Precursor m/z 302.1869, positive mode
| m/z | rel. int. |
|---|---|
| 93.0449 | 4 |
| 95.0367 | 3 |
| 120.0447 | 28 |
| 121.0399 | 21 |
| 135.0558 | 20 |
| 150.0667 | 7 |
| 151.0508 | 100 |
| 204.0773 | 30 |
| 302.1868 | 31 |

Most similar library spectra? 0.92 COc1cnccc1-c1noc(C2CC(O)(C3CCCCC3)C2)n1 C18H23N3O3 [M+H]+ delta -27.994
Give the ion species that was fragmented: [M+H]+
Monoisotopic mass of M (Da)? 301.1790
Possible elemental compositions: C12H26F3N3S (-1.1 ppm), C17H23N3O2 (+2.0 ppm), C10H20FN9O (+7.1 ppm), C14H27N3O2S (-9.2 ppm); 14 CHNOPSFCl formulas within 10 ppm
Predicted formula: C17H23N3O2
Structure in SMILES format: CCC(CC1CCCC1)c1nc(-c2ccncc2OC)no1
Which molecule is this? 4-[5-(1-cyclopentylbutan-2-yl)-1,2,4-oxadiazol-3-yl]-3-methoxypyridine
Instrument: Bruker timsTOF Pro 2
CE: 40 eV
Collision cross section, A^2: 184.2
